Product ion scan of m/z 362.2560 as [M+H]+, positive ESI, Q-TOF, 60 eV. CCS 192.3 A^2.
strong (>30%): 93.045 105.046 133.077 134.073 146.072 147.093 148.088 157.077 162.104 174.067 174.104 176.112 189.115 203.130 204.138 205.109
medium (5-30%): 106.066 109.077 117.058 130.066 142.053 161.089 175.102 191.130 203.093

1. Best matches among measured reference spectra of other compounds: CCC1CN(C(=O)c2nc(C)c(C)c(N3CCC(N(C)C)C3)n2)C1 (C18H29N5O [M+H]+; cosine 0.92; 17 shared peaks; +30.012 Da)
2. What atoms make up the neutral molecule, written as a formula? C19H31N5O2
3. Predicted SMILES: COCC1(C)CN(C(=O)c2nc(C)c(C)c(N3CCC(N(C)C)C3)n2)C1
